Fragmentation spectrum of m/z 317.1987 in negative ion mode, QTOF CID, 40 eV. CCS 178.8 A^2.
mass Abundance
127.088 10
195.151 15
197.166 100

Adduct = [M-H]-
Precursor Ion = C17H25N4O2-
Formula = C17H26N4O2
Rdbe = 7
Groups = amide; urea; pyridine; piperidine
Smiles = C(C)(NC(=O)C1CCN(C(=O)Nc2ccncc2)CC1)C(C)C
